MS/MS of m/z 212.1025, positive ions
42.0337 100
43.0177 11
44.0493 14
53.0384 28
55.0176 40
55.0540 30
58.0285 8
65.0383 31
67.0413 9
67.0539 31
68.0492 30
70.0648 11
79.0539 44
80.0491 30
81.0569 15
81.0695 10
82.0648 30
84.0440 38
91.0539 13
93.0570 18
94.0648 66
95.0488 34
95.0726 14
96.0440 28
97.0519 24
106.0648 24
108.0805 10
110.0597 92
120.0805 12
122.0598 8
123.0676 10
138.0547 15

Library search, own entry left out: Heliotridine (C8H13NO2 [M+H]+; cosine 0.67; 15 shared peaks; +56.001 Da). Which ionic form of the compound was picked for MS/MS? [M+H]+. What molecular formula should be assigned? C9H13N3O3. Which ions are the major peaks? 95.0488 C6H7O+; 79.0539 C6H7+; 67.0539 C5H7+; 65.0383 C5H5+; 55.0540 C4H7+; 55.0176 C3H3O+; 53.0384 C4H5+; 43.0177 C2H3O+. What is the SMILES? Cn1cc(C2OCCCC2C(=O)O)nn1. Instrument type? Orbitrap ID-X. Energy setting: NCE 60.
